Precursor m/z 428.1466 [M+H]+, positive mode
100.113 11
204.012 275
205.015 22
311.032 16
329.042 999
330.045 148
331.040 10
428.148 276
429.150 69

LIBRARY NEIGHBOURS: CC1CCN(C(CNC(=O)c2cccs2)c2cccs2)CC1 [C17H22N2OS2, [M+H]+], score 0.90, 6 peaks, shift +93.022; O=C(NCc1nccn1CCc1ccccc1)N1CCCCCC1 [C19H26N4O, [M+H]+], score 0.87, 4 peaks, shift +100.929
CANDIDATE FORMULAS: C16H31Cl2N5S2 (-1.1 ppm), C22H25N3O2S2 (+1.2 ppm), C23H15F2N7 (+8.5 ppm); 189 CHNOPSFCl formulas within 10 ppm
FORMULA: C22H25N3O2S2
GROUPS: amide; tertiary amine; pyridine; piperidine; thiophene
SMILES: CC1CCN(C(CNC(=O)c2ccc(-c3cccs3)[nH]c2=O)c2cccs2)CC1
INSTRUMENT: Bruker timsTOF Pro 2
COLLISION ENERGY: 20 eV
CCS: 204.9
